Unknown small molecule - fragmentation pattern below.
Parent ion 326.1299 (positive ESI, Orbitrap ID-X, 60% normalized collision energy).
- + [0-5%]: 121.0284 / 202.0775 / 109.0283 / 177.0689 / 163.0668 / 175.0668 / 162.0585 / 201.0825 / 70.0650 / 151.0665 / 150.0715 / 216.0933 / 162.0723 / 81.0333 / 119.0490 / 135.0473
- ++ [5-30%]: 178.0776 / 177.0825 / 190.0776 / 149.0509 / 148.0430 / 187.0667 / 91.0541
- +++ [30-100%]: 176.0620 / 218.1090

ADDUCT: [M+H]+
FORMULA: C18H16FN3O2
SMILES: CN(CC1COc2ccccc2O1)c1ncnc2ccc(F)cc12
